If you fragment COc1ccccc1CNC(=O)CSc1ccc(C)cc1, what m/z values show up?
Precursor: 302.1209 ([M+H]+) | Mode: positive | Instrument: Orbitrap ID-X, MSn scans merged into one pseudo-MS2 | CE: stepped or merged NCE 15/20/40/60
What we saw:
41.0386: 0.03
44.9793: 0.02 <CHS+>
46.9949: 0.02 <CH3S+>
51.0229: 0.03
61.0105: 0.02
62.0182: 0.10
65.0385: 0.68 <C5H5+>
91.0541: 1.00 <C7H7+>
93.0697: 0.09 <C7H9+>
105.0697: 0.03 <C8H9+>
107.0489: 0.03 <C7H7O+>
109.0646: 0.14 <C7H9O+>
121.0644: 0.75 <C8H9O+>
149.0418: 0.05 <C9H9S+>
166.0683: 0.02 <C9H12NS+>
194.0632: 0.03 <C10H12NOS+>
